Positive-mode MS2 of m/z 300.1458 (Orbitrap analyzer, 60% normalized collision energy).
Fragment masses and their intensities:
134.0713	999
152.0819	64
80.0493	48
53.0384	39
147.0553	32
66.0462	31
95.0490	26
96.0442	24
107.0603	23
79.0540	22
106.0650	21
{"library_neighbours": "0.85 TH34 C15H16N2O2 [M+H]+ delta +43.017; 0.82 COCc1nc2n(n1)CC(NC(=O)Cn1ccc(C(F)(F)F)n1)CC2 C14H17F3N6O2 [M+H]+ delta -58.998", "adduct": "[M+H]+", "candidate_formulas": "C15H17N5O2 (+1.0 ppm), C11H22FNO7 (+1.6 ppm), C15H25NOS2 (+2.6 ppm); 11 CHNOPSFCl formulas within 5 ppm", "formula": "C15H17N5O2", "smiles": "COCc1nc2n(n1)CC(Nc1nc3ccccc3o1)CC2"}
